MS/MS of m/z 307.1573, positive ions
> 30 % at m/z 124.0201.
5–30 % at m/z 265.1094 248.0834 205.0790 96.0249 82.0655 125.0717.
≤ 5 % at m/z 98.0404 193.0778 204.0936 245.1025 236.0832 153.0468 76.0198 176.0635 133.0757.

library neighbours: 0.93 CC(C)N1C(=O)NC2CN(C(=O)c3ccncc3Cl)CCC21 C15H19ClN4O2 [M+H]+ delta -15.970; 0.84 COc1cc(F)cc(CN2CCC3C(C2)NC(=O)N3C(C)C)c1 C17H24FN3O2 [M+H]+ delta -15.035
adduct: [M+H]+
candidate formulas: C15H19FN4O2 (+2.7 ppm), C12H23ClF4N2 (+4.7 ppm), C10H22N6O3S (+8.5 ppm); 26 CHNOPSFCl formulas within 10 ppm
formula: C15H19FN4O2
fragments: 265.1094 C12H14FN4O2+, 248.0834 C12H11FN3O2+, 124.0201 C6H3FNO+
neutral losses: C3H6 (propene) to 265.1094
smiles: CC(C)N1C(=O)NC2CN(C(=O)c3ccncc3F)CCC21
instrument: Bruker timsTOF Pro 2
collision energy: 40 eV
ccs: 184.8
